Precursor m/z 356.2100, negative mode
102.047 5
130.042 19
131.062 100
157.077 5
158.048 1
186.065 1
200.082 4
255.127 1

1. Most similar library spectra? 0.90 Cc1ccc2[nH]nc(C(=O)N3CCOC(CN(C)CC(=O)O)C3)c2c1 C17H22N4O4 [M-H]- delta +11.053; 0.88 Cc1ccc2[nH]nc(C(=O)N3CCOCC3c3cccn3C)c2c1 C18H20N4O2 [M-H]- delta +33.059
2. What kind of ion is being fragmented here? [M-H]-
3. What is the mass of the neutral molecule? 357.2165
4. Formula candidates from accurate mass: C16H28FN5O3 (-1.0 ppm), C19H27N5O2 (+2.2 ppm), C18H31NO6 (+6.0 ppm), C12H32N5O5P (+8.9 ppm); 29 CHNOPSFCl formulas within 10 ppm
5. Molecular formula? C19H27N5O2
6. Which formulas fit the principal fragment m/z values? 200.082 C11H10N3O-, 131.062 C8H7N2-, 130.042 C7H4N3-
7. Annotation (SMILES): CCN(CC)C(=O)CN1CCN(C(=O)c2n[nH]c3ccc(C)cc23)CC1
8. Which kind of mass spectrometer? Bruker timsTOF Pro 2
9. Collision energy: 60 eV
10. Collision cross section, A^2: 198.5
